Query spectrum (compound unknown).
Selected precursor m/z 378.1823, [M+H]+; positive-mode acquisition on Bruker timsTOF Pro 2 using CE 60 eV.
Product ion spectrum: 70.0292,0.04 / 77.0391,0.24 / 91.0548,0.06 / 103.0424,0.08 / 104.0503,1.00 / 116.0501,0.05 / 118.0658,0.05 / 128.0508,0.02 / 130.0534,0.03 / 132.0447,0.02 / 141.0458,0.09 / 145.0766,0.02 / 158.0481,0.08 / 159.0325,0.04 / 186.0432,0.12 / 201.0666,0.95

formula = C22H23N3O3
smiles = c1cc(O)ccc1C1CCN(C(=O)c2nn(-c3ccccc3)cc2OC)CC1
